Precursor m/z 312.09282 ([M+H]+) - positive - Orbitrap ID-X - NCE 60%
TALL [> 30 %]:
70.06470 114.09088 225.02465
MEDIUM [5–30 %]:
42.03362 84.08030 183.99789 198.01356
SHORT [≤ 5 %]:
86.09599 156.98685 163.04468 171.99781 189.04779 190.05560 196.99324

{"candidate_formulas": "C14H18ClN3OS (-1.2 ppm), C7H17F4N5S2 (-2.0 ppm), C16H19Cl2NO (+3.8 ppm); 27 CHNOPSFCl formulas within 5 ppm", "formula": "C14H18ClN3OS", "precursor_ion": "C14H19ClN3OS+", "fragments": "225.02465 C10H10ClN2S+, 114.09088 C6H12NO+, 70.06470 C4H8N+", "smiles": "N1(CCNc2nc3c(C)cc(Cl)cc3s2)CCOCC1"}
